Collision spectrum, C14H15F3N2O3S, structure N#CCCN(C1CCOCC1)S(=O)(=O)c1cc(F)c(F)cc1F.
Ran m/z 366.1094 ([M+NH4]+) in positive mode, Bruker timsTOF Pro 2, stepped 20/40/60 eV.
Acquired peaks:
67.053   25.5% C5H7+
85.065   100.0% C5H9O+
147.062   7.3%
149.063   5.4%
265.022   6.0%
265.025   7.2% C9H8F3N2O2S+
266.998   12.1%
331.070   6.2%
Ion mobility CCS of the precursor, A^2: 178.2
